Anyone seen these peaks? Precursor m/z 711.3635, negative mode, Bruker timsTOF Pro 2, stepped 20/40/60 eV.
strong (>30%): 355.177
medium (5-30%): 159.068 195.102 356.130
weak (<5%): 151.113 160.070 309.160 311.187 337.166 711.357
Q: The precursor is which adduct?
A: [2M-H]-
Q: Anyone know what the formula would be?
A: C19H24N4O3
Q: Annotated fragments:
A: 355.177 C19H23N4O3-; 195.102 C11H15O3-; 159.068 C8H7N4-
Q: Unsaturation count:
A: 10
Q: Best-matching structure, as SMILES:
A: CC(CC(=O)O)(C(=O)Nc1cccc(-n2ccnn2)c1)C1CCCCC1
